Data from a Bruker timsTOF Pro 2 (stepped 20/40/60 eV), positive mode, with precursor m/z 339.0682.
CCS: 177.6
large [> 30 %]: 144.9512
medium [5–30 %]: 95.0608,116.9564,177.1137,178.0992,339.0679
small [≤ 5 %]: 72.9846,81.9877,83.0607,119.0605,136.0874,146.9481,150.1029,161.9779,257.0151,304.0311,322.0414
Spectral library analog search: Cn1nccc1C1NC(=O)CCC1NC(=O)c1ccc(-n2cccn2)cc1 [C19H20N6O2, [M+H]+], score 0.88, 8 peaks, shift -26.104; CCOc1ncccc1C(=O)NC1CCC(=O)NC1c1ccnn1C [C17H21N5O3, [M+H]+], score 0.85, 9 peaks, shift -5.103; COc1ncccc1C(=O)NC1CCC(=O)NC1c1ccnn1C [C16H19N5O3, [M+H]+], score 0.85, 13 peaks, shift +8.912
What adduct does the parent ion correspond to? [M+H]+
Possible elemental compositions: C11H10N6O7 (-0.5 ppm), C14H15ClN4O2S (+1.5 ppm), C13H17Cl2FN2O3 (+2.7 ppm), C9H12F6N4OS (-7.9 ppm); 118 CHNOPSFCl formulas within 10 ppm
Give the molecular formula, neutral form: C14H15ClN4O2S
Assigned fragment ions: 322.0414 C14H13ClN3O2S+, 177.1137 C9H13N4+, 144.9512 C5H2ClOS+, 116.9564 C4H2ClS+, 95.0608 C5H7N2+
Q: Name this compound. 2-chloro-N-[(2R,3R)-2-(1-methyl-1H-pyrazol-5-yl)-6-oxopiperidin-3-yl]thiophene-3-carboxamide
Please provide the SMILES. Cn1nccc1C1NC(=O)CCC1NC(=O)c1ccsc1Cl
